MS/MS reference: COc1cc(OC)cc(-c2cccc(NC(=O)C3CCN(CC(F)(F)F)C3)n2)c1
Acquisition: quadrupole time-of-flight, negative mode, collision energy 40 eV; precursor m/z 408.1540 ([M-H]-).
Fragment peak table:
Big peaks [30-100%]: [229.098 [C13H13N2O2-]; 241.062 [C13H9N2O3-]; 388.148 [C20H20F2N3O3-]]
Mid-size peaks [5-30%]: [214.075 [C12H10N2O2-]; 215.083 [C12H11N2O2-]; 283.108 [C16H15N2O3-]; 408.154 [C20H21F3N3O3-]]
Small peaks [0-5%]: [92.051 [C6H6N-]; 226.039; 310.121 [C17H16N3O3-]; 368.141 [C20H19FN3O3-]]
